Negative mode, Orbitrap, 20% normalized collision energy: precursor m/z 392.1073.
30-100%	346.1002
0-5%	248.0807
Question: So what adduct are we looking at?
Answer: [M+HCOO]-
Question: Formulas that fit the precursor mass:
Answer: C20H17N3OS (-0.4 ppm), C18H19FNO3P (+1.3 ppm), C10H22ClN3O8 (-1.3 ppm), C11H23ClFN3O4S (+2.6 ppm), C11H17F4N3O5 (-3.9 ppm); 39 CHNOPSFCl formulas within 5 ppm
Question: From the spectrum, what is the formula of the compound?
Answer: C20H17N3OS
Question: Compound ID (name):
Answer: N-[4-(5-methyl-1H-benzimidazol-2-yl)phenyl]-2-(2-thienyl)acetamide
Question: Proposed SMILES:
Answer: Cc1ccc2nc(-c3ccc(NC(=O)Cc4cccs4)cc3)[nH]c2c1
